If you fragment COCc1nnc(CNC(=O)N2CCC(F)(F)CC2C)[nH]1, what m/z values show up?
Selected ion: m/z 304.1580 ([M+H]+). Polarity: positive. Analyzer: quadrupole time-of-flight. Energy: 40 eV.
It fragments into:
137.0463 1.00 C5H5N4O+ | 99.0611 0.55 C6H8F+ | 142.0668 0.49 C7H9FNO+ | 126.0665 0.33 C5H8N3O+ | 116.0876 0.32 C6H11FN+ | 79.0547 0.27 C6H7+ | 136.0935 0.22 C6H12F2N+ | 162.0732 0.14 C7H10F2NO+ | 77.0392 0.12 | 169.0712 0.10 | 100.0572 0.09 C5H7FN+ | 98.0607 0.09 C5H8NO+ | 113.0402 0.06 | 155.0567 0.06 C5H7N4O2+ | 81.0451 0.04 C4H5N2+ | 90.0361 0.03 | 96.0571 0.02 | 114.0724 0.02 C6H9FN+ | 94.0666 0.02
Collision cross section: 170.9
